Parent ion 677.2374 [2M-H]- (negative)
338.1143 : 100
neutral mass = 339.1219
formula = C18H17N3O4
fragments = 338.1143 C18H16N3O4-
rdbe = 12
instrument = Bruker timsTOF Pro 2
collision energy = 20 eV
ccs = 261.3
